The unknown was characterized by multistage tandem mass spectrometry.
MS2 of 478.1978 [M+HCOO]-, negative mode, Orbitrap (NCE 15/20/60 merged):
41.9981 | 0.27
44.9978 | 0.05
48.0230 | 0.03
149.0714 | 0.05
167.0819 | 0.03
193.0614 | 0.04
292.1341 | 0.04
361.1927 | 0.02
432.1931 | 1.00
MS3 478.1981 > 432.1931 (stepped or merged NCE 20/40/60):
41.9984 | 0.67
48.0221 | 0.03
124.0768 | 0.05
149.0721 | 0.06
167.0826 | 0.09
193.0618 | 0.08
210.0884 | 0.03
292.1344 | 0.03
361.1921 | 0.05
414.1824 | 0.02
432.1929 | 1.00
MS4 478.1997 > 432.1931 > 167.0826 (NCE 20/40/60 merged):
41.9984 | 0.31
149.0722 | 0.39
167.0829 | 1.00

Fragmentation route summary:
C26H28N3O6- -(CH2O2)-> C25H26N3O4- -(C17H15NO2)-> C8H11N2O2-
Anyone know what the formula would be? C25H27N3O4
Can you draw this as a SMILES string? CC1Cc2cc(-c3ccc(CNC(=O)C4CCC5(CC4)NC(=O)NC5=O)cc3)ccc2O1
